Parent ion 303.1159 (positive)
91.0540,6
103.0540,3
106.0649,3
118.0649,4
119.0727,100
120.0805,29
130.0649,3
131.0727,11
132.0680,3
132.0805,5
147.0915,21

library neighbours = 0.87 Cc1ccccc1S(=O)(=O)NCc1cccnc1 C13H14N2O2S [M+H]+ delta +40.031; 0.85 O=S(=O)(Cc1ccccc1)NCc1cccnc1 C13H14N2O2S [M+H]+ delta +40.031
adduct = [M+H]+
candidate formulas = C16H18N2O2S (-0.9 ppm), C13H22ClF3S (+1.1 ppm), C11H21F2O5P (-2.8 ppm), C9H18N8S2 (-3.2 ppm); 25 CHNOPSFCl formulas within 5 ppm
formula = C16H18N2O2S
instrument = Orbitrap ID-X
collision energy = 60% (normalized)
